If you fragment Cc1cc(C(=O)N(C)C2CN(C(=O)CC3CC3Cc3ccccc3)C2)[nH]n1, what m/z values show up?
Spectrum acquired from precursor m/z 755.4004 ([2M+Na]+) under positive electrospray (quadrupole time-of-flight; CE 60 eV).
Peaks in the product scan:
- MAJOR: 389.194 [C21H26N4NaO2+]
- MODERATE: 188.080 [C8H11N3NaO+] 177.110 [C7H14N4Na+] 217.106 [C9H14N4NaO+] 177.114 [C9H13N4+]
CCS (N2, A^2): 267.9
